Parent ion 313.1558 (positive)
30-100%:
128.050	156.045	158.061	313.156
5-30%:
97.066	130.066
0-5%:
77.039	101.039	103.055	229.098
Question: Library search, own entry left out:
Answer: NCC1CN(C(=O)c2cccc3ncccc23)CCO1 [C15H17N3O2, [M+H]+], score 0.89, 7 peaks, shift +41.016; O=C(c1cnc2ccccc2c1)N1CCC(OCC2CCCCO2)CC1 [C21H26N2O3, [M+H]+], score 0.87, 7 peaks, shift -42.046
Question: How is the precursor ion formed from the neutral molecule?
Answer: [M+H]+
Question: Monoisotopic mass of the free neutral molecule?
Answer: 312.1474
Question: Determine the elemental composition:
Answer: C18H20N2O3
Question: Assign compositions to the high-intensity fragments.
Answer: 158.061 C10H8NO+, 156.045 C10H6NO+, 128.050 C9H6N+
Question: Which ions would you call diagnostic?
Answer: 77.039 = phenyl
Question: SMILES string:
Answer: O=C(c1cnc2ccccc2c1)N1CCOC2(CCCOC2)C1
Question: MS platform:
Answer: Bruker timsTOF Pro 2
Question: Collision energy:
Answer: stepped 20/40/60 eV
Question: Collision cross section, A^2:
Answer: 172.9
